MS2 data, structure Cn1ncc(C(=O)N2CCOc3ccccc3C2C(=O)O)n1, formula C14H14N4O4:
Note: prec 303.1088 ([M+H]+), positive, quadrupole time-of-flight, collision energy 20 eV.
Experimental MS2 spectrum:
Ion m/z,norm. int.,Annotation
110.0353,24,C4H4N3O+
133.0291,3,C8H5O2+
148.0762,7,C9H10NO+
153.0778,64,C6H9N4O+
257.1038,100,C13H13N4O2+
Ion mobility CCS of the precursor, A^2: 163.9
